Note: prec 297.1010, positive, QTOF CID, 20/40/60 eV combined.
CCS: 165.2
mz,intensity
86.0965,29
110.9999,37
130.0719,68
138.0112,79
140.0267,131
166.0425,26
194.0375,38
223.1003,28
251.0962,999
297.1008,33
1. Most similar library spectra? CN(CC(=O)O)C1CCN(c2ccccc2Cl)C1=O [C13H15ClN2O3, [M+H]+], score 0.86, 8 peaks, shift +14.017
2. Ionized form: [M+H]+
3. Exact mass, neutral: 296.0928
4. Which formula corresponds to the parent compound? C14H17ClN2O3
5. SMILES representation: CC(C(=O)O)N(C)C1CCN(c2ccccc2Cl)C1=O
